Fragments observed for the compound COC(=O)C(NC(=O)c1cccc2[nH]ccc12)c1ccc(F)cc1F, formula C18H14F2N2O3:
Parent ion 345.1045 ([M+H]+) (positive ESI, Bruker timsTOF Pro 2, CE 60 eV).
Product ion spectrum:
{89.0390, 13}|{116.0500, 100} (C8H6N+)|{144.0450, 15}
